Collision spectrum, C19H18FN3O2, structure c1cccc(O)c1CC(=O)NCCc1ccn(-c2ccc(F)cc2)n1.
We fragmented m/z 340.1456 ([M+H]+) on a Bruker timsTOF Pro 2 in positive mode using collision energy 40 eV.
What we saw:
strong (>30%): 189.0829 [C11H10FN2+]
medium (5-30%): 107.0496 [C7H7O+] 206.1092 [C11H13FN3+]
weak (<5%): 77.0385 [C6H5+] 122.0406 136.0563 137.0528 162.0713
